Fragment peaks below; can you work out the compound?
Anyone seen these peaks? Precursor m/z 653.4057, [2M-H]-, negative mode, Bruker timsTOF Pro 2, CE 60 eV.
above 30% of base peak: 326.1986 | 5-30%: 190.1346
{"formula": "C18H25N5O", "groups": "amide, pyrrolidine", "smiles": "CC(C)c1n[nH]c(C2CN(C(=O)c3ccn(C)c3)CC2C2CC2)n1"}
